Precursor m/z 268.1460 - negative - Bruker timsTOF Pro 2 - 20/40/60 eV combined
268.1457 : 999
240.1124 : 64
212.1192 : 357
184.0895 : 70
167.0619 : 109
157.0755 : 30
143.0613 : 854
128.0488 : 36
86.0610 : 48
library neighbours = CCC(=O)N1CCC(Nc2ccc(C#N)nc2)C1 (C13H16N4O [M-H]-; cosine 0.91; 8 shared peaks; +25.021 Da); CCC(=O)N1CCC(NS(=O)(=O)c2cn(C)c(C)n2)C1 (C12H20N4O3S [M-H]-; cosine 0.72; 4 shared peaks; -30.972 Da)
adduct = [M-H]-
formula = C16H19N3O
fragments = 240.1124 C14H14N3O-; 212.1192 C13H14N3-; 184.0895 C11H10N3-; 167.0619 C11H7N2-; 157.0755 C10H9N2-; 143.0613 C9H7N2-; 128.0488 C9H6N-; 86.0610 C4H8NO-
groups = amide, benzene ring, pyridine, pyrrolidine
smiles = n1ccc(NC2CCN(C(=O)CC)C2)c2ccccc12
